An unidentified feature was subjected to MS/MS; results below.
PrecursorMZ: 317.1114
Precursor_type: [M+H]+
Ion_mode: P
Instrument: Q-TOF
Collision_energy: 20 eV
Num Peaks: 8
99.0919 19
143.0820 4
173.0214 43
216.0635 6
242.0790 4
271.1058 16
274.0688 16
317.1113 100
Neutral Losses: CH2O2 (formic acid (or H2O + CO)) to 271.1058
Formula: C14H15F3N2O3
Smiles: O=C(O)CN1CCN(C(=O)c2cccc(C(F)(F)F)c2)CC1
